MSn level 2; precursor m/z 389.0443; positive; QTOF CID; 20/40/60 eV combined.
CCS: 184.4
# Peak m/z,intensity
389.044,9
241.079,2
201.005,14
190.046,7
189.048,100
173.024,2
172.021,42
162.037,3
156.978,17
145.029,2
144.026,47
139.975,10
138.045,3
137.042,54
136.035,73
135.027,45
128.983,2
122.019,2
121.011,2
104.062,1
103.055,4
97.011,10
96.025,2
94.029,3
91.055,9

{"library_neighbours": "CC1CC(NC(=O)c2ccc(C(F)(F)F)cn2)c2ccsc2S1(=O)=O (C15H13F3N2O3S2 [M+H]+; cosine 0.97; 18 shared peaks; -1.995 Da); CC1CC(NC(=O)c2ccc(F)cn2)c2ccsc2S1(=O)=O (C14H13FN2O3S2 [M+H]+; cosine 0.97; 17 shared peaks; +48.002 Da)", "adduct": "[M+H]+", "neutral_mass": "388.0363", "candidate_formulas": "C15H14F2N2O4S2 (+1.9 ppm), C10H15ClFN4O7P (+5.0 ppm), C10H4F4N10O3 (-8.7 ppm); 236 CHNOPSFCl formulas within 10 ppm", "formula": "C15H14F2N2O4S2", "fragments": "189.048 C10H9N2S+, 144.026 C6H4F2NO+, 139.975 C6H4S2+, 137.042 C8H9S+, 136.035 C8H8S+, 135.027 C8H7S+, 97.011 C5H5S+", "smiles": "CC1CC(NC(=O)c2ccc(OC(F)F)cn2)c2ccsc2S1(=O)=O"}
